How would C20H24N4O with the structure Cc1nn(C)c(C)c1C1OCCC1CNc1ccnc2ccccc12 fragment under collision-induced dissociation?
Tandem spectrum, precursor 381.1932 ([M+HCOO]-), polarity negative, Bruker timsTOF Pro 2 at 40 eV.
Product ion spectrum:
[335.187,69] C20H23N4O- | [317.177,22] C20H21N4- | [305.178,100] C19H21N4- | [303.159,5] C19H19N4- | [290.158,4] | [289.146,54] C18H17N4- | [288.152,13] C19H18N3- | [287.126,2] | [285.113,3] C18H13N4- | [272.105,3] | [265.146,10] C16H17N4- | [248.128,2] | [248.120,4] | [207.096,2] | [145.052,11].
CCS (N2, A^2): 193.6
